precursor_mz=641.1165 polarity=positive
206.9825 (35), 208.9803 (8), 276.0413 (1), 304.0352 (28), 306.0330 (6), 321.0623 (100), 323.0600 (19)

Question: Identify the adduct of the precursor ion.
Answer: [2M+H]+
Question: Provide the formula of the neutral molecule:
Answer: C13H12ClF3N2O2
Question: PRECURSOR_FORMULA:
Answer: C26H25Cl2F6N4O4+
Question: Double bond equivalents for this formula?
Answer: 7
Question: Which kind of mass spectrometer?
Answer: Bruker timsTOF Pro 2
Question: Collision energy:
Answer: stepped 20/40/60 eV
Question: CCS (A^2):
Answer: 229.3
